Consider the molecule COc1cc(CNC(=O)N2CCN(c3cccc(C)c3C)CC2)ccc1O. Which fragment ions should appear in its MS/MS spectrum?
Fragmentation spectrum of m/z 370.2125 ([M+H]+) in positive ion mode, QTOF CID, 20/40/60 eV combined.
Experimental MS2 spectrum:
191.155  100 = C12H19N2+ | 137.060  24 = C8H9O2+ | 148.113  21 = C10H14N+ | 133.089  11 = C9H11N+ | 217.134  9 = C13H17N2O+ | 122.037  5 | 234.161  4 = C13H20N3O+ | 132.081  4 = C9H10N+ | 146.097  3 = C10H12N+ | 94.042  3 | 189.139  2 = C12H17N2+ | 131.073  2 = C9H9N+
Ion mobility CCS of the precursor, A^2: 186.1
